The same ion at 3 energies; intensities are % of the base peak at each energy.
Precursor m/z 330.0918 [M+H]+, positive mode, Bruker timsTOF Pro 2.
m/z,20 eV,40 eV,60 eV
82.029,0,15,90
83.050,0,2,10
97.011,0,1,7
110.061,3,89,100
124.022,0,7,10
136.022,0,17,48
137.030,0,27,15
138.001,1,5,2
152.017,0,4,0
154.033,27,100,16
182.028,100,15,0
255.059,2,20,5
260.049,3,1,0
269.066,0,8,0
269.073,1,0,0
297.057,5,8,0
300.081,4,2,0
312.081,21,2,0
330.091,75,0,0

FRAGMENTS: 312.081 C16H14N3O2S+; 154.033 C7H8NOS+; 137.030 C7H7NS+; 136.022 C7H6NS+; 124.022 C6H6NS+
FORMULA: C16H15N3O3S
SMILES: COc1ccccc1-c1noc(-c2cnc(C3CCCO3)s2)n1
